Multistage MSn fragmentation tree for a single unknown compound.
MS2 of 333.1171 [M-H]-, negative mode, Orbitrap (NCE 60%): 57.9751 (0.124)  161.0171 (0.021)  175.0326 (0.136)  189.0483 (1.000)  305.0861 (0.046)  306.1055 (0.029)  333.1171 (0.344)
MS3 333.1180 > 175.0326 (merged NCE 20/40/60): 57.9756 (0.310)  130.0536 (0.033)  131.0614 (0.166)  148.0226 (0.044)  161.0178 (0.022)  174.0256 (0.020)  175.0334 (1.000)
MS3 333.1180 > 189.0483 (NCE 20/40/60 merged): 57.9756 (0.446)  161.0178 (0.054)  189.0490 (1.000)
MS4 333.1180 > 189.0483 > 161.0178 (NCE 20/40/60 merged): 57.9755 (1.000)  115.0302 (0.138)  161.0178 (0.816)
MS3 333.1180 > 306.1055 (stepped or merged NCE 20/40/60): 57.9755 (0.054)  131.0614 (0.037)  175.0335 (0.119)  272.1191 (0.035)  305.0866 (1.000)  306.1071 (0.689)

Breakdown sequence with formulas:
C19H17N4S- -(C10H10N2)-> C9H7N2S-
C19H17N4S- -(C9H8N2)-> C10H9N2S- -(C2H4)-> C8H5N2S-
C19H17N4S- -(CHN)-> C18H16N3S-
Assigned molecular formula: C19H18N4S
Library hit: 2-{[(5-methyl-1H-benzimidazol-2-yl)methyl]sulfanyl}-5,6,7,8-tetrahydro-3-quinolinecarbonitrile
Putative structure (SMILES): Cc1ccc2nc(CSc3nc4c(cc3C#N)CCCC4)[nH]c2c1
